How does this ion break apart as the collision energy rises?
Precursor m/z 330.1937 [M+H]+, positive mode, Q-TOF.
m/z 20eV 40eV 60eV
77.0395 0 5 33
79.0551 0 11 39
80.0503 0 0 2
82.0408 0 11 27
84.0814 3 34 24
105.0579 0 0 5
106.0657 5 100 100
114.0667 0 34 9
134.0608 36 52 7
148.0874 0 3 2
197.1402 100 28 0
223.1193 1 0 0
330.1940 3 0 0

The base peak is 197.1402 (C9H17N4O+) when the collision energy is low and 106.0657 (C7H8N+) when it is high.
Formula: C17H23N5O2
Smiles: COCc1n[nH]c(C2CCCCN2C(=O)c2cc[nH]c2C2CC2)n1
Name: 1-(2-cyclopropyl-1H-pyrrole-3-carbonyl)-2-[3-(methoxymethyl)-1H-1,2,4-triazol-5-yl]piperidine
